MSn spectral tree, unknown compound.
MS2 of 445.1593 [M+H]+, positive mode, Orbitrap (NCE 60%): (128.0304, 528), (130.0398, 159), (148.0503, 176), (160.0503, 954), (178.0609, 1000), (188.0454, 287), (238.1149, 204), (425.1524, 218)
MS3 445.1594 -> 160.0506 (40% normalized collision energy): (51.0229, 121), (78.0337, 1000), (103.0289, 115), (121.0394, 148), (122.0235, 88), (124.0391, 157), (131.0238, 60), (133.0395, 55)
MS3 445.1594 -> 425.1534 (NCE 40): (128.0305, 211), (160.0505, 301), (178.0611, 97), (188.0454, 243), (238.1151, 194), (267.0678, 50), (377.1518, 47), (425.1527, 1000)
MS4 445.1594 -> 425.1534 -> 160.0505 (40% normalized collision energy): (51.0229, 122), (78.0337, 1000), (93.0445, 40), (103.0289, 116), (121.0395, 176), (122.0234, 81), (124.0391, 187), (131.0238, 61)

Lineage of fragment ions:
C21H20F3N6O2+ -(C13H14F3N3O)-> C8H6N3O+
C21H20F3N6O2+ -(FH)-> C21H19F2N6O2+ -(C13H13F2N3O)-> C8H6N3O+
- What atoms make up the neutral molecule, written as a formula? C21H19F3N6O2
- Deduced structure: C1C2CN(c3ccc(C(F)(F)F)cn3)CC2CN1C(=O)Cn1cnc2ncccc2c1=O
